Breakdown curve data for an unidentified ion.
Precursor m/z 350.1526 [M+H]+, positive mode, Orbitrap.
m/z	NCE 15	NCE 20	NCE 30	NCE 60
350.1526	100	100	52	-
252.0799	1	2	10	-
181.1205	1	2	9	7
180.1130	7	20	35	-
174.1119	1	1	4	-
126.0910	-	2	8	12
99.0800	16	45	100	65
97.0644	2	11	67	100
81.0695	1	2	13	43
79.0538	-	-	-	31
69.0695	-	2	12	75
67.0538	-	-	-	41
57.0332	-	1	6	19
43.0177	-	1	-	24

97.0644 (C6H9O+) becomes the base peak at high energy, while 350.1526 (C17H24N3O3S+) holds that role at low energy.
Fragments	180.1130 C9H14N3O+; 99.0800 C6H11O+; 97.0644 C6H9O+; 81.0695 C6H9+; 79.0538 C6H7+; 69.0695 C5H9+; 67.0538 C5H7+; 57.0332 C3H5O+
Formula	C17H23N3O3S
Smiles	S(=O)(=O)(Nc1cnn(CC2CCOCC2)c1)c1cc(C)ccc1C
